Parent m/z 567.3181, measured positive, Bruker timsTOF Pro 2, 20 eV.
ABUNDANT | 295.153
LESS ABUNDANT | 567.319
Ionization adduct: [2M+Na]+. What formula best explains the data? C15H20N4O. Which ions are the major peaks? 295.153 C15H20N4NaO+.
